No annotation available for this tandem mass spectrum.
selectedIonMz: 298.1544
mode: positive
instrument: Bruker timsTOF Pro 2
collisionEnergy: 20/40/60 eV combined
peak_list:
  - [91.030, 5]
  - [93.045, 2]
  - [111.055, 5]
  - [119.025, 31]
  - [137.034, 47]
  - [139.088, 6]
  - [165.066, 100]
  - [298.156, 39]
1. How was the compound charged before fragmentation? [M+H]+
2. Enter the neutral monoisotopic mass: 297.1477
3. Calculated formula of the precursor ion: C17H20N3O2+
4. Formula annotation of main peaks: 165.066 C8H9N2O2+, 137.034 C6H5N2O2+, 119.025 C6H3N2O+
5. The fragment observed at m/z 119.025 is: C6H3N2O+
6. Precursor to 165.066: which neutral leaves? C9H11N
7. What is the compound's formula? C17H19N3O2
8. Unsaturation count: 10
9. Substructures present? urea; benzene ring; pyridine
10. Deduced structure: CCn1cc(NC(=O)NC2Cc3ccccc3C2)ccc1=O
11. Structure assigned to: 3-(2,3-dihydro-1H-inden-2-yl)-1-(1-ethyl-6-oxo-1,6-dihydropyridin-3-yl)urea
